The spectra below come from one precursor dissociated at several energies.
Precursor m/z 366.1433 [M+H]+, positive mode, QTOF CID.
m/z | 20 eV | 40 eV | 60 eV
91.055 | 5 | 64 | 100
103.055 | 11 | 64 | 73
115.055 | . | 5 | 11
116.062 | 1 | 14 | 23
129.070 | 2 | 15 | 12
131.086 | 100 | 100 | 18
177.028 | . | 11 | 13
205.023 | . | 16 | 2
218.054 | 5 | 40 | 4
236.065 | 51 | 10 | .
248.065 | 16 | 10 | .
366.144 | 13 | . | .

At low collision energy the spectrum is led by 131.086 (C10H11+); at high energy, 91.055 (C7H7+) takes over.
Question: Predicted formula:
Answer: C18H18F3N3O2
Question: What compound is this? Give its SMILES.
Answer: CN(CC1(c2ccccc2)CC1)C(=O)c1ccc(OCC(F)(F)F)nn1
